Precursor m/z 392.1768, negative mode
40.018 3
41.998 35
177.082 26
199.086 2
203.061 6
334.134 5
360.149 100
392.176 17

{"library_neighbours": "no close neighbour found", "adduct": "[M-H]-", "neutral_mass": "393.1853", "candidate_formulas": "C23H24FN3O2 (-3.0 ppm), C14H26F2N7O2P (-3.3 ppm), C25H28ClNO (-4.7 ppm); 43 CHNOPSFCl formulas within 5 ppm", "formula": "C23H24FN3O2", "fragments": "360.149 C22H19FN3O-, 177.082 C10H10FN2-, 41.998 CNO-", "neutral_losses": "CH4O (methanol) to 360.149", "diagnostic_ions": "41.998 = cyanate", "smiles": "COCCn1cc(CC(=O)NCCc2c[nH]c3ccc(F)cc23)c2ccccc21", "instrument": "Orbitrap ID-X", "collision_energy": "30% (normalized)"}
